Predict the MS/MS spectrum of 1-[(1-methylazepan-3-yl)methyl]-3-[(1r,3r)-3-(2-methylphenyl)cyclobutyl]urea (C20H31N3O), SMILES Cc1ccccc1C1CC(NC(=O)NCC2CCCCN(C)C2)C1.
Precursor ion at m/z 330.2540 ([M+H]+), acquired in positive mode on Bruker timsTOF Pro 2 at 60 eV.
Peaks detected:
  Peak m/z    rel_int
  126.1281        100
  105.0703         72
  130.0780         49
  169.1341         47
  115.0546         35
  129.0698         33
  124.1124         28
   91.0545         27
  117.0701         24
  128.0627         20
  145.1016         19
   95.0859         17
   70.0657          9
   67.0546          8
   77.0390          8
  103.0548          8
CCS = 192.2
